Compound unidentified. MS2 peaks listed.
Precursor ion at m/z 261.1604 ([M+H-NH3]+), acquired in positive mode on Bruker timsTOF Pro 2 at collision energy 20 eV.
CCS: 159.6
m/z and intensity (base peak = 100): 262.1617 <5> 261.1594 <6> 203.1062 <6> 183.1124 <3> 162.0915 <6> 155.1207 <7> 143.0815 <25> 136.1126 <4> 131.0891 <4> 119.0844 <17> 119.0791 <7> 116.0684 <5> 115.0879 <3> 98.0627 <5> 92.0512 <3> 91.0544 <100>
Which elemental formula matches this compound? C15H23N3O2. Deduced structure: CC(CNC(=O)C(NC(N)=O)C(C)C)c1ccccc1.
